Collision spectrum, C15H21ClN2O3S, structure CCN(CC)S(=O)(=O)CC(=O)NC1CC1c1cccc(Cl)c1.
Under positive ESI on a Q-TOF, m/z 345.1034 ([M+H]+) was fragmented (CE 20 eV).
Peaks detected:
strong (>30%): 151.031 [C9H8Cl+] 168.058 [C9H11ClN+] 178.054 [C6H12NO3S+]
medium (5-30%): 74.097 [C4H12N+] 136.043 [C4H10NO2S+] 345.105 [C15H22ClN2O3S+]
